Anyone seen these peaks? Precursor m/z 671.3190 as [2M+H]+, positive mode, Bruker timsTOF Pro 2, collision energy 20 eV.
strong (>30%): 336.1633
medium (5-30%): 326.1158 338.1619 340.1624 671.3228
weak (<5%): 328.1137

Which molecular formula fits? C18H25NO3S. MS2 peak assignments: 336.1633 C18H26NO3S+.
